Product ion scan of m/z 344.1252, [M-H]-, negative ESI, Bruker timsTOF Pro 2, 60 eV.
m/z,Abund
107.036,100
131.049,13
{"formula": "C17H19N3O5", "smiles": "C1C(C)(C)C1(C(=O)O)C(=O)Nc1ccc(OCc2noc(C)n2)cc1"}
